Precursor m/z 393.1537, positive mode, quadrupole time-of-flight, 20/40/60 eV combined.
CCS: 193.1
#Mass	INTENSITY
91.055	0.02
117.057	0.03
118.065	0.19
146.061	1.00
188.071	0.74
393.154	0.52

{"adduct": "[M+H]+", "candidate_formulas": "C10H21F4N8O2P (+0.8 ppm), C19H19F3N4O2 (+1.1 ppm), C14H20N10O2S (-6.9 ppm), C14H26ClN6O3P (-7.2 ppm); 135 CHNOPSFCl formulas within 10 ppm", "formula": "C19H19F3N4O2", "precursor_ion": "C19H20F3N4O2+", "fragments": "188.071 C11H10NO2+; 146.061 C9H8NO+; 118.065 C8H8N+", "rdbe": "11", "groups": "amide; benzene ring; pyrazole; trifluoromethyl", "smiles": "CC(=O)N1CCc2cc(C(=O)N3CCC(C(F)(F)F)n4nc(C)cc43)ccc21"}
